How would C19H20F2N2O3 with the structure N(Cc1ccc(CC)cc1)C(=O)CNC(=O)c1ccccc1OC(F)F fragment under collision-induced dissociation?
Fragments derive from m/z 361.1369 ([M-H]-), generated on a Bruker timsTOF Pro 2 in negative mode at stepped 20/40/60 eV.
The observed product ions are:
Ion m/z	norm. int.
311.141	999
93.035	138
254.119	124
191.119	90
150.056	59
201.103	27
74.025	27
102.035	25
118.030	22
